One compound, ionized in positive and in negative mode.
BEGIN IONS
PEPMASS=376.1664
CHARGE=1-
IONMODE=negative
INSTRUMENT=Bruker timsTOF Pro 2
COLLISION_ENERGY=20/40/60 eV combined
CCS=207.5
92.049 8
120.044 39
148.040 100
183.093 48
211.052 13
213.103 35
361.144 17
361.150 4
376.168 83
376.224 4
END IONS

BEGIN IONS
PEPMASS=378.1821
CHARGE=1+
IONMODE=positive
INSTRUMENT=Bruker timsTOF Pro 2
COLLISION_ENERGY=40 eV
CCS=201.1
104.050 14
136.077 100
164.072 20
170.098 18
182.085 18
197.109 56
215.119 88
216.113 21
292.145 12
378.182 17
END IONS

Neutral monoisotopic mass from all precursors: 377.1737 from 376.1664 as [M-H]-, 377.1748 from 378.1821 as [M+H]+.
formula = C22H23N3O3
fragments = from the [M-H]- precursor, 361.144 C21H19N3O3-; 213.103 C13H13N2O-; 183.093 C12H11N2-; 148.040 C8H6NO2-; 120.044 C7H6NO-
name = (2S,3S)-N-(4-methoxy-2-methylphenyl)-2-(1-phenyl-1H-pyrazol-4-yl)oxolane-3-carboxamide
smiles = COc1ccc(NC(=O)C2CCOC2c2cnn(-c3ccccc3)c2)c(C)c1
